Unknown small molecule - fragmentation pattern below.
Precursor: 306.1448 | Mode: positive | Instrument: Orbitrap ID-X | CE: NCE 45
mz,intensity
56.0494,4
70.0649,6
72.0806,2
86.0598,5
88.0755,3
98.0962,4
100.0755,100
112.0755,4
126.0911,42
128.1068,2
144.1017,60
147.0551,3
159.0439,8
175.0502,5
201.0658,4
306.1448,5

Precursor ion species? [M+H]+
Predicted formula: C15H19N3O4
2D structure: OC(COc1ccc(-c2nnco2)cc1)CN1CCOCC1
Can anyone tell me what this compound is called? 1-(4-(1,3,4-oxadiazol-2-yl)phenoxy)-3-morpholinopropan-2-ol
